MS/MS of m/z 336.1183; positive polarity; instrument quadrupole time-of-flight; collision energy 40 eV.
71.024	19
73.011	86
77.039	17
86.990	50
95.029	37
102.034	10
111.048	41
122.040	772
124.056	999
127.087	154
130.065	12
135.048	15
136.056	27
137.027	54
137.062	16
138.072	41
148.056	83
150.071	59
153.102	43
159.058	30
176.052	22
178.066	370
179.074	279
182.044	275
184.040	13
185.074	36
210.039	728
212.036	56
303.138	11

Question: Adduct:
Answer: [M+H]+
Question: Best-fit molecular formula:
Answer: C16H18FN3O2S
Question: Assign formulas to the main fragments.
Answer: 210.039 C10H9FNOS+; 179.074 C10H10FNO+; 178.066 C10H9FNO+; 124.056 C7H7FN+; 122.040 C7H5FN+
Question: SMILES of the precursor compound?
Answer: CC(C)(C)c1nnc(SC2CCN(c3ccccc3F)C2=O)o1
